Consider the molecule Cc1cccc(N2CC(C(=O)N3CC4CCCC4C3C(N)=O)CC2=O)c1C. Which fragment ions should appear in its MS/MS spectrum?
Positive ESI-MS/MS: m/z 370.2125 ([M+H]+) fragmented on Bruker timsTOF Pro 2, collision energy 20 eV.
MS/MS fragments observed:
110.0973 / 21 = C7H12N+
134.0975 / 7 = C9H12N+
138.0921 / 6 = C8H12NO+
237.1242 / 23 = C12H17N2O3+
325.1922 / 100 = C20H25N2O2+
353.1864 / 9 = C21H25N2O3+
370.2136 / 52 = C21H28N3O3+
CCS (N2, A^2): 191.9
